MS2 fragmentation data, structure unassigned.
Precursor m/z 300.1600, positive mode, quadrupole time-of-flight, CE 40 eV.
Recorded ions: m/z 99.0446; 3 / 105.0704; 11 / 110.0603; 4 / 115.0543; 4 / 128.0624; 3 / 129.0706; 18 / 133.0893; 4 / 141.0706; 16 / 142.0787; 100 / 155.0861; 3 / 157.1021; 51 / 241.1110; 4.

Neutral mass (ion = [M+H]+): 300.1600 - 1.0073 = 299.1527 Da.
Mass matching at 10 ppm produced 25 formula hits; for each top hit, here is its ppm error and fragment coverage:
C9H23FN5O3P +1.6 ppm, 90%
C18H21NO3 +1.9 ppm, 100%
C12H22N5O2P +5.4 ppm, 91%
C16H18FN5 -6.4 ppm, 95%
C11H18FN7O2 +7.1 ppm, 93%
Flag: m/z 99.0446 has no C16H18FN5-derived formula; C18H21NO3 gives C5H7O2+.
Formula C18H21NO3 matches the most product ion signal (+1.9 ppm, 9 rings plus double bonds).
Reading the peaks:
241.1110 C15H15NO2+, loss of C3H7O
157.1021 C12H13+, loss of C6H9NO3
142.0787 C11H10+, loss of C7H12NO3
141.0706 C11H9+, loss of C7H13NO3
133.0893 C9H11N+, loss of C9H11O3
129.0706 C10H9+, loss of C8H13NO3
115.0543 C9H7+, loss of C9H15NO3
110.0603 C6H8NO+, loss of C12H14O2
105.0704 C8H9+, loss of C10H13NO3
The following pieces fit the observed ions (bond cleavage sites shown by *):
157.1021 *CC1CC1(C*)c1ccc(C)cc1
129.0706 *C1CC1(*)c1ccc(C)cc1
110.0603 *C(=O)N1CC2CC2(*)C1
ID: Cc1ccc(C23CC2CN(C(=O)C2CCC2C(=O)O)C3)cc1  FORMULA: C18H21NO3
